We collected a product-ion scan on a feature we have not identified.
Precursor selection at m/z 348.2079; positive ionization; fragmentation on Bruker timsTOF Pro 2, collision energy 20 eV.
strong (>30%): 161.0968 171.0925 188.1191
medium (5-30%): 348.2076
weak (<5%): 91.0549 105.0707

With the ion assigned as [M+H]+, the free molecule has mass 348.2079 - 1.0073 = 347.2006.
26 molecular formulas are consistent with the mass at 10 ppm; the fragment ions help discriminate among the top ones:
C19H26FN3O2 -0.8 ppm, 100%
C20H30NO2P -2.3 ppm, 100%
C22H25N3O +2.5 ppm, 100%
C21H30ClNO -2.8 ppm, 100%
Tied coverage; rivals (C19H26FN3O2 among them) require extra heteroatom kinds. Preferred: C22H25N3O, +2.5 ppm, RDBE 12.
Main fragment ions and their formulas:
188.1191 C11H14N3+, loss of C11H12O
171.0925 C11H11N2+, loss of C11H15NO
161.0968 C11H13O+, loss of C11H13N3
Parts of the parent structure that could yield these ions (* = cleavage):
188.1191 *NCc1nccn1Cc1ccccc1
171.0925 *Cc1nccn1Cc1ccccc1
161.0968 *C1CCCOc2ccc(C)cc21
Result: N-[(1-benzyl-1H-imidazol-2-yl)methyl]-7-methyl-2,3,4,5-tetrahydro-1-benzoxepin-5-amine | C22H25N3O | Cc1ccc2c(c1)C(NCc1nccn1Cc1ccccc1)CCCO2
